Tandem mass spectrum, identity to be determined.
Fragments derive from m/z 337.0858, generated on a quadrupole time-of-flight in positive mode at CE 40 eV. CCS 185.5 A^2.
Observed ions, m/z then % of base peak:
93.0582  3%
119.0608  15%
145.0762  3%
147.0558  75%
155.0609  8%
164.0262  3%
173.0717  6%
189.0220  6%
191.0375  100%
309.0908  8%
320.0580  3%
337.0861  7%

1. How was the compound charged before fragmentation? [M+H]+
2. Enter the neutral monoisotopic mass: 336.0778
3. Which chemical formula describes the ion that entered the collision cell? C18H14ClN4O+
4. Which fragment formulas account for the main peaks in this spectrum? 191.0375 C10H8ClN2+, 147.0558 C8H7N2O+, 119.0608 C7H7N2+
5. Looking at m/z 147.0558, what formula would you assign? C8H7N2O+
6. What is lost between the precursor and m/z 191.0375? C8H6N2O
7. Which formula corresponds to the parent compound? C18H13ClN4O
8. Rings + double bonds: 14
9. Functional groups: amide; benzene ring; pyridine; pyrimidine; aryl chloride
10. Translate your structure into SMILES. O=C(c1ccnc(-c2ccc(Cl)cc2)n1)N1CCc2ccncc21
11. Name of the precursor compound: 2-(4-chlorophenyl)-4-{1H,2H,3H-pyrrolo[2,3-c]pyridine-1-carbonyl}pyrimidine
